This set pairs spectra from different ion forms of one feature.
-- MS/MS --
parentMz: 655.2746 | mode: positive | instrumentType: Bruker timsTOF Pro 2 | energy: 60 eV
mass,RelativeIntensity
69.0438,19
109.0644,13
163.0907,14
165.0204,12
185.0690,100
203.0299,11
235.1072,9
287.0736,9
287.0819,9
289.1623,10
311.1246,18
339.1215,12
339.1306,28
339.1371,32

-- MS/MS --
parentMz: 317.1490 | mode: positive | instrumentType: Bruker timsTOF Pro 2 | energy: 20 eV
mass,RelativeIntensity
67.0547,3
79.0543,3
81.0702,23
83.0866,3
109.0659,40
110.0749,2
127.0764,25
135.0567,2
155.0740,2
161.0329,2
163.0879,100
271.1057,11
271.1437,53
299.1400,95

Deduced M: 316.1427 from 655.2746 as [2M+Na]+; 316.1417 from 317.1490 as [M+H]+.
1. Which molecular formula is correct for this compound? C17H20N2O4
2. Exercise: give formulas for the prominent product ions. from the [M+H]+ precursor, 299.1400 C17H19N2O3+; 271.1437 C16H19N2O2+; 163.0879 C9H11N2O+; 127.0764 C7H11O2+; 109.0659 C7H9O+
3. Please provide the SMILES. CCOc1ccc(C#N)cc1NC(=O)CC1(C(=O)O)CCCC1
